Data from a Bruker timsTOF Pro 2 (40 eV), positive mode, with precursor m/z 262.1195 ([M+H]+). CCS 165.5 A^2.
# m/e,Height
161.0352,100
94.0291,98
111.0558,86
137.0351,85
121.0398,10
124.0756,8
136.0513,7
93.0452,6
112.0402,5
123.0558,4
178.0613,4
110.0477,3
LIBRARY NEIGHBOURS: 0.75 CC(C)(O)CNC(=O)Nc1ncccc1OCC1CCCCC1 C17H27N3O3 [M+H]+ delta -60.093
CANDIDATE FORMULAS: C10H16FN3O4 (-1.0 ppm), C13H15N3O3 (+3.4 ppm), C9H19F3NO2P (+6.4 ppm), C8H16ClN7O (+6.7 ppm), C7H16N7O2P (+7.3 ppm); 15 CHNOPSFCl formulas within 10 ppm
FORMULA: C13H15N3O3
FRAGMENTS: 137.0351 C6H5N2O2+; 111.0558 C5H7N2O+; 94.0291 C5H4NO+
SMILES: CCC(C)c1cc(C(=O)Nc2ncccc2O)on1
